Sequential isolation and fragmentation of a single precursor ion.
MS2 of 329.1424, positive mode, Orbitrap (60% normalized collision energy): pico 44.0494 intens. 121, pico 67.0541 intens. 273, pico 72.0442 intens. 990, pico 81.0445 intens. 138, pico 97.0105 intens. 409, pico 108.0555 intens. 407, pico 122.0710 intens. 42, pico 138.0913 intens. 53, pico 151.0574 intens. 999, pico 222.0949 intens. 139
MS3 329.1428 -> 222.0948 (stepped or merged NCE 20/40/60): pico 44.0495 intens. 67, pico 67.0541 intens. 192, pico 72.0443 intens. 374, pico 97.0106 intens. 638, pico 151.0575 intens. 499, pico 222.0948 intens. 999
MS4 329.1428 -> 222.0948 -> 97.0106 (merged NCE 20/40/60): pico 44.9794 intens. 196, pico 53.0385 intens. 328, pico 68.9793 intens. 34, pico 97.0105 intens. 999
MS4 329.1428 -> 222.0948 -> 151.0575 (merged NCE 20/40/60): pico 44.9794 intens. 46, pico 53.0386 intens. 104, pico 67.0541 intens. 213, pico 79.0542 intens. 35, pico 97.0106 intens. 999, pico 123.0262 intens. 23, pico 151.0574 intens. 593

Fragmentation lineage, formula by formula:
C17H21N4OS+ -(C5H5N3)-> C12H16NOS+ -(C7H11NO)-> C5H5S+
C17H21N4OS+ -(C5H5N3)-> C12H16NOS+ -(C3H5NO)-> C9H11S+
- Adduct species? [M+H]+
- Best-fit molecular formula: C17H20N4OS
- Translate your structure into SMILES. O=C(NCCn1ccn2nccc12)C1(c2cccs2)CCCC1
